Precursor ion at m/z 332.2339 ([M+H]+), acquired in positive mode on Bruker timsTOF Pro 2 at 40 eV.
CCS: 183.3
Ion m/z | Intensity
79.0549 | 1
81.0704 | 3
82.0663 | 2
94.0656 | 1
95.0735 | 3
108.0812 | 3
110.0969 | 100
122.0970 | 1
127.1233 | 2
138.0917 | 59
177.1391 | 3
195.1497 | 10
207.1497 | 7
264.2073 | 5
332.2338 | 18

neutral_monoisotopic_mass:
331.2260
Ion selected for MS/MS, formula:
C19H30N3O2+
Determine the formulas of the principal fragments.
195.1497 C11H19N2O+; 138.0917 C8H12NO+; 110.0969 C7H12N+
Calculated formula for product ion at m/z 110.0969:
C7H12N+
Assign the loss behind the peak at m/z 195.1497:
C8H11NO
What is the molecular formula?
C19H29N3O2
RDB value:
7
Does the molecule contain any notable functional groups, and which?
amide; tertiary amine; piperidine; pyrrolidine
Which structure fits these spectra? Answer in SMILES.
C=CCC(=O)NC1CCC2CN(C(=O)C3CN4CCC3CC4)CC21
